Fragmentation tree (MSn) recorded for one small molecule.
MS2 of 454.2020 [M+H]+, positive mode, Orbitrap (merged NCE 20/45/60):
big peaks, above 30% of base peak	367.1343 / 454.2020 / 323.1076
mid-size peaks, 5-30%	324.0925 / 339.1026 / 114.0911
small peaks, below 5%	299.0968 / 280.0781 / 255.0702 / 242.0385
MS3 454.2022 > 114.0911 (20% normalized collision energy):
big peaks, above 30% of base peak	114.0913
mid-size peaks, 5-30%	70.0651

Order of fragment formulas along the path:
C22H28N7O2S+ -(C16H16N6OS)-> C6H12NO+
Formula: C22H27N7O2S
Smiles: c12sc(-c3ccnc(Nc4ccnn4C)n3)cc1C(=O)N(CCN1CCOCC1)C2(C)C
